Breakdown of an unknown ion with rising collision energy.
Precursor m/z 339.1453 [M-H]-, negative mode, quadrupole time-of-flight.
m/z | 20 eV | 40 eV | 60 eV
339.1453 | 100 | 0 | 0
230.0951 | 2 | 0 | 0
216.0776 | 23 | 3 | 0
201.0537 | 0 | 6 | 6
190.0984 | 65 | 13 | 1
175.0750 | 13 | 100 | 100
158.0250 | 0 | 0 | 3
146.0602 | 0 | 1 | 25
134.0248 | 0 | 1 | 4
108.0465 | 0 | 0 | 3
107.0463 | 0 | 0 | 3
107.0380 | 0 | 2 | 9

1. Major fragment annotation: 216.0776 C11H10N3O2-; 190.0984 C10H12N3O-; 146.0602 C9H8NO-
2. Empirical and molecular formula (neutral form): C18H20N4O3
3. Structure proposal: COc1ccccc1NC(=O)Cc1c(C)nc2c(c1C)c(=O)[nH]n2C
